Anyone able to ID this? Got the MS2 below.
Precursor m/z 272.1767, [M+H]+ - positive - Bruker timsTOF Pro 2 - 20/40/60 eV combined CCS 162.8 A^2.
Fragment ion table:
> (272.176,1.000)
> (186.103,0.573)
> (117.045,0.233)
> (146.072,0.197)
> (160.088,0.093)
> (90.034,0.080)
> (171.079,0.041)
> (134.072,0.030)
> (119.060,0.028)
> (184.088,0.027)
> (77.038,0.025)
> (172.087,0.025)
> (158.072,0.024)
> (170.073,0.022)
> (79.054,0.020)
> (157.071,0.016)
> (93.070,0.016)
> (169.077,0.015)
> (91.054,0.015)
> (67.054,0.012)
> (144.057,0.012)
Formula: C16H21N3O
Smiles: Cc1nc(N2CCCC2C2CCCOC2)ccc1C#N
